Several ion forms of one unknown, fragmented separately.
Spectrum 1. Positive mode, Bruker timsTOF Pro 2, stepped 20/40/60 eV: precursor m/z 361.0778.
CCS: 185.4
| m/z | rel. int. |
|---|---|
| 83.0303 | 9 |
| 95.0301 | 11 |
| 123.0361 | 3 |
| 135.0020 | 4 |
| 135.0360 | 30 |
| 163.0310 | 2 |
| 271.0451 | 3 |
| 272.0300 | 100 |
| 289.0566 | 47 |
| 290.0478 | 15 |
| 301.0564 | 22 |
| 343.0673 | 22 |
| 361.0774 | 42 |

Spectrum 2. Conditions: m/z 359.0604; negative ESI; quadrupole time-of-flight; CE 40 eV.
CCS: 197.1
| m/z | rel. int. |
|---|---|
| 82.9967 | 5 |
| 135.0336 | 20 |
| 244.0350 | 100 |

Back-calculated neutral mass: 360.0705 from 361.0778 as [M+H]+; 360.0677 from 359.0604 as [M-H]-.
{"formula": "C16H13FN4O3S", "fragments": "from the [M-H]- precursor, 244.0350 C12H7FN3S-", "name": "3-{[1-(4-fluorophenyl)-5-(thiophen-2-yl)-1H-1,2,4-triazol-3-yl]formamido}propanoic acid", "smiles": "O=C(O)CCNC(=O)c1nc(-c2cccs2)n(-c2ccc(F)cc2)n1"}
